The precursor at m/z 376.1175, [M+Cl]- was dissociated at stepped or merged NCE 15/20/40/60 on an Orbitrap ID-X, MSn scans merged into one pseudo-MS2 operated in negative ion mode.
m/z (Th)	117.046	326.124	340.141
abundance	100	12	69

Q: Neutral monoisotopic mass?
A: 341.1488
Q: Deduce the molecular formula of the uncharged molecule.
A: C17H19N5O3
Q: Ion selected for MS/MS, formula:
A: C17H19ClN5O3-
Q: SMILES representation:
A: COC(=O)C(C)(Cn1cnc2ccccc21)NC(=O)Cn1cccn1
